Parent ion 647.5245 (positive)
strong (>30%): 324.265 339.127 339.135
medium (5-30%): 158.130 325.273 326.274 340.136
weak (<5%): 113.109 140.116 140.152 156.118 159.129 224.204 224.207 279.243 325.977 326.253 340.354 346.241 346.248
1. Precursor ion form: [2M+H]+
2. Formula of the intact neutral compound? C18H33N3O2
3. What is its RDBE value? 4
4. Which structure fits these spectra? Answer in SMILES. CC(C)(C)C1CCC(C(=O)N2CCCN(CC(N)=O)CC2)CC1
5. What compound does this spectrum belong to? 2-[4-(4-tert-butylcyclohexanecarbonyl)-1,4-diazepan-1-yl]acetamide
6. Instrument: Bruker timsTOF Pro 2
7. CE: stepped 20/40/60 eV
8. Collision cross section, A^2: 264.4
